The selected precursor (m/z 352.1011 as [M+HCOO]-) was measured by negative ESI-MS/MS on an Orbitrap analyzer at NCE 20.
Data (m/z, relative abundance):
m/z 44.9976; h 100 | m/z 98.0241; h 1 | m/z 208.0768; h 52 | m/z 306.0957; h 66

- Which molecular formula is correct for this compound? C16H18FNO2S
- Predicted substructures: amide, alcohol, benzene ring, thiophene, aryl fluoride
- Annotated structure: CC(O)(CNC(=O)Cc1ccc(F)cc1)Cc1ccsc1
